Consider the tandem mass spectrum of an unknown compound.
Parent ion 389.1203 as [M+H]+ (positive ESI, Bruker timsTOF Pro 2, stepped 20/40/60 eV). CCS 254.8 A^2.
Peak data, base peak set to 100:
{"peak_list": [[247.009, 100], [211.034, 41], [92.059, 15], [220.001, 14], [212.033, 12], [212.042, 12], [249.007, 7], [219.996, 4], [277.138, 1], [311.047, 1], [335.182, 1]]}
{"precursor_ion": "C19H22ClN4OS+", "formula": "C19H21ClN4OS", "rdbe": "11", "groups": "amide, tertiary amine, benzene ring, piperidine, imidazole, thiazole, aryl chloride", "name": "1-{[6-(4-chlorophenyl)imidazo[2,1-b][1,3]thiazol-5-yl]methyl}-N-methylpiperidine-4-carboxamide", "smiles": "CNC(=O)C1CCN(Cc2c(-c3ccc(Cl)cc3)nc3sccn23)CC1"}
